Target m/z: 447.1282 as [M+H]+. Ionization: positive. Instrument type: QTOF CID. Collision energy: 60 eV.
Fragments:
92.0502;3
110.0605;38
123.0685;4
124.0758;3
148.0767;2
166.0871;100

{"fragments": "166.0871 C9H12NO2+, 124.0758 C7H10NO+, 123.0685 C7H9NO+, 110.0605 C6H8NO+", "formula": "C22H27BrN2O3", "rdbe": "10", "groups": "amide, alcohol, benzene ring, pyridine, piperidine, aryl bromide", "smiles": "Cc1ccn(CC(C)(O)C(=O)N2CCC(C)(c3ccc(Br)cc3)CC2)c(=O)c1"}
